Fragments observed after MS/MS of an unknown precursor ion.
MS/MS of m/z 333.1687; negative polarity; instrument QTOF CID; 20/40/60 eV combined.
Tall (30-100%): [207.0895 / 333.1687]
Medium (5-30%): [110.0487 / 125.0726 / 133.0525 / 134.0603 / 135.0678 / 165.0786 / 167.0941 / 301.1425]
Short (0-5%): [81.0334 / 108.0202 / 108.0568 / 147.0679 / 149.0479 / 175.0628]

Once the [M-H]- adduct is accounted for, M = 333.1687 + 1.0073 = 334.1760 Da.
Tolerance 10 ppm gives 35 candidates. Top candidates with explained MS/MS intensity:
C15H22N6O3 +1.9 ppm, 100%
C10H20F2N10O -8.9 ppm, 98%
C13H21F3N6O +9.2 ppm, 98%
Candidate C15H22N6O3 preferred (+1.9 ppm, RDBE 8); candidates such as C10H20F2N10O achieve the same coverage only with more heteroatom kinds.
Taking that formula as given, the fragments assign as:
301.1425 C14H17N6O2-, loss of methanol (CH4O)
207.0895 C9H11N4O2-, loss of C6H10N2O
167.0941 C7H11N4O-, loss of C8H10N2O2
165.0786 C7H9N4O-, loss of C8H12N2O2
147.0679 C7H7N4-, loss of C8H14N2O3
135.0678 C6H7N4-, loss of C9H14N2O3
133.0525 C6H5N4-, loss of C9H16N2O3
125.0726 C6H9N2O-, loss of C9H12N4O2
81.0334 C5H5O-, loss of C10H16N6O2
Annotation: COC1CC(c2ncn[nH]2)N(C(=O)COc2c(C)nn(C)c2C)C1, C15H22N6O3
